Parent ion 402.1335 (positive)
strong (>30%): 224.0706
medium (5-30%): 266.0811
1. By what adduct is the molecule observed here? [M+H]+
2. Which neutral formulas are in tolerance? C24H19NO5 (-0.2 ppm), C17H19N7O3S (-2.0 ppm), C10H21F5N5O4P (+2.7 ppm); 72 CHNOPSFCl formulas within 5 ppm
3. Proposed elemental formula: C24H19NO5
4. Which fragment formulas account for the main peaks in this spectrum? 266.0811 C16H12NO3+, 224.0706 C14H10NO2+
5. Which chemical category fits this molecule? Benzenoids > Phenol esters
6. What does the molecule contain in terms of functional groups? ester; lactam; benzene ring
7. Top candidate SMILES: CC(=O)Oc1ccc(C2(c3ccc(OC(C)=O)cc3)C(=O)Nc3ccccc32)cc1
8. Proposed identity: Oxyphenisatin acetate
9. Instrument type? Orbitrap ID-X
10. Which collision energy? 20% (normalized)
